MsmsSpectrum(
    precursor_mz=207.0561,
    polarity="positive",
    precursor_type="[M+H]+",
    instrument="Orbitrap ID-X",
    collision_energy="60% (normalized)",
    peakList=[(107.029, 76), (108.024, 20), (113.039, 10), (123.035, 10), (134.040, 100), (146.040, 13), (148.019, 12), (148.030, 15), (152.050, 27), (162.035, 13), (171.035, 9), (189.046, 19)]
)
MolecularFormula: C10H7FN2O2. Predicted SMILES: O=C(O)c1cc(F)ccc1-n1cccn1. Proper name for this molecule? 5-FLUORO-2-(1H-PYRAZOL-1-YL)BENZOIC ACID.
